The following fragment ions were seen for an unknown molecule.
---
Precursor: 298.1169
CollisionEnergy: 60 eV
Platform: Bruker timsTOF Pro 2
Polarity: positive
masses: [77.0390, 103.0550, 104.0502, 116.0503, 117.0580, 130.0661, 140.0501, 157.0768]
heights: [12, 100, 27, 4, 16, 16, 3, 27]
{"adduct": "[M+H]+", "neutral_mass": "297.1089", "diagnostic_ions": "77.0390 = phenyl", "formula": "C14H14F3N3O", "groups": "amide, benzene ring, imidazole, trifluoromethyl", "smiles": "CN(Cc1nc(-c2ccccc2)c[nH]1)C(=O)CC(F)(F)F", "name": "3,3,3-trifluoro-N-methyl-N-[(4-phenyl-1H-imidazol-2-yl)methyl]propanamide"}
